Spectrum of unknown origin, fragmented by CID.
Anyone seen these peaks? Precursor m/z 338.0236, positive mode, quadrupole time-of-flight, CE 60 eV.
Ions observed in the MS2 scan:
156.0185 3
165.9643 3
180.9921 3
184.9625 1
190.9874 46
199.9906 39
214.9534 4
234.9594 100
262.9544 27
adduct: [M+H]+
neutral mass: 337.0151
precursor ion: C13H12ClF3NO2S+
fragments: 262.9544 C10H3ClF3OS+, 234.9594 C9H3ClF3S+, 214.9534 C9H2ClF2S+
formula: C13H11ClF3NO2S
rdbe: 7
groups: amide; alcohol; benzene ring; thiophene; trifluoromethyl; aryl chloride
smiles: O=C(NCCCO)c1sc2cc(C(F)(F)F)ccc2c1Cl
